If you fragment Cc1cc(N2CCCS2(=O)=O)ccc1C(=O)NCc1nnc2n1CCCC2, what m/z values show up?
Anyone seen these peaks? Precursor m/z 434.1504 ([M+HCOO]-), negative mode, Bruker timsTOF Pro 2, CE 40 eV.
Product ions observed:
S (>30%): 296.1515 [C16H18N5O-]; 388.1449 [C18H22N5O3S-]. M (5-30%): 177.0782 [C8H9N4O-]. W (<5%): 324.1847 [C18H22N5O-]; 297.1439; 325.1898 [C18H23N5O-].
Ion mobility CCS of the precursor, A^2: 220.0
